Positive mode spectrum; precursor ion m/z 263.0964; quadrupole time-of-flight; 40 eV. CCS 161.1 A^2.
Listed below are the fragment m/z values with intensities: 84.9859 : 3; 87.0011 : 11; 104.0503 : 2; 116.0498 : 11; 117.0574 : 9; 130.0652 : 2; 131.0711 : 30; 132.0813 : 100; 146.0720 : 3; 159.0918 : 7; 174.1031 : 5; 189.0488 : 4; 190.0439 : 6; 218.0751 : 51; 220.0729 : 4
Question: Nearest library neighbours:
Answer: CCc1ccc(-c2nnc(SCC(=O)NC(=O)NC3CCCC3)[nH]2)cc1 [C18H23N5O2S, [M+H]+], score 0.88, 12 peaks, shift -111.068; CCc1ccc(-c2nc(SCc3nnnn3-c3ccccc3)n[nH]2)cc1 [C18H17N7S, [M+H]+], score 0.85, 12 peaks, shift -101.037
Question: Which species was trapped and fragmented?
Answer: [M+H]+
Question: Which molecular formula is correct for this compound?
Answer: C12H14N4OS
Question: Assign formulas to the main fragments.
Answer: 218.0751 C11H12N3S+; 190.0439 C9H8N3S+; 174.1031 C10H12N3+
Question: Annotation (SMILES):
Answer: CCc1ccc(-c2nnc(SCC(N)=O)[nH]2)cc1
